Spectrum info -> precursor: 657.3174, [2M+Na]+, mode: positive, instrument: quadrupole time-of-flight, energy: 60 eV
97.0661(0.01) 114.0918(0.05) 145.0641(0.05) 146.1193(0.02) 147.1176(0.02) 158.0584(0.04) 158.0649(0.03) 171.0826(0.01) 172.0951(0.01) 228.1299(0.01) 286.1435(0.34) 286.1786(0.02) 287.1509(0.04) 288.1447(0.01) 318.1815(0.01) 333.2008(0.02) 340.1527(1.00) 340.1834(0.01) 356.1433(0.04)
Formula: C18H23NO4
Rdbe: 8
Smiles: COCC1CC(OC)CN1C(=O)Cc1c(C)oc2ccccc12
Name: 1-[(2S,4S)-4-methoxy-2-(methoxymethyl)pyrrolidin-1-yl]-2-(2-methyl-1-benzofuran-3-yl)ethan-1-one
